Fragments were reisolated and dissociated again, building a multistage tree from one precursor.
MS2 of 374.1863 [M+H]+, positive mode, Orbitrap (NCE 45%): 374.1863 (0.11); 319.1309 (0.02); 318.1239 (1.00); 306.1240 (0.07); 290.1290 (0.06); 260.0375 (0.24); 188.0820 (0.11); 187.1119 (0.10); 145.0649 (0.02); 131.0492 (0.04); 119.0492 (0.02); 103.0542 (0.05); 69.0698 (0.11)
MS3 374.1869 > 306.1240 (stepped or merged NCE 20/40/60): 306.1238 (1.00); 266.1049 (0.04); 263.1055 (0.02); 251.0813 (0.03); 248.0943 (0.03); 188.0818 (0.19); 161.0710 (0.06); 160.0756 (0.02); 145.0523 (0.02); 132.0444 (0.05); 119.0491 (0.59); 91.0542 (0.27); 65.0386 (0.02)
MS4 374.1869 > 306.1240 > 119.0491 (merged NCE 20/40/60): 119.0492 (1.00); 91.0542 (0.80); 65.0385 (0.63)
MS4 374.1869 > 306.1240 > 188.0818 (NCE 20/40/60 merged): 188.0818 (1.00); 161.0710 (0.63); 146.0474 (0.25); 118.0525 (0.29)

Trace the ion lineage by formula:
C23H24N3O2+ -(C5H8)-> C18H16N3O2+ -(C10H9N3O)-> C8H7O+
Question: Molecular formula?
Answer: C23H23N3O2
Question: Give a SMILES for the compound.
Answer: COc1ccc(-n2nc(-c3ccc4c(c3)CCC(C)(C)O4)cc2CC#N)cc1
